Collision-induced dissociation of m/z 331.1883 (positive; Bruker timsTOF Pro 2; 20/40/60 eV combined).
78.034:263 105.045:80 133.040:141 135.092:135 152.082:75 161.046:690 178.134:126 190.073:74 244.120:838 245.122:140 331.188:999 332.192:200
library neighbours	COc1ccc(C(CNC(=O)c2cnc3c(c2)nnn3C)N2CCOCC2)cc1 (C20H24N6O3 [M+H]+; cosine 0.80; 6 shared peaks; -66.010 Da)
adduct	[M+H]+
formula	C16H22N6O2
neutral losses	C4H9NO (morpholine) to 244.120
smiles	Cn1nnc2c(C(=O)N3CCCC3CN3CCOCC3)ccnc21
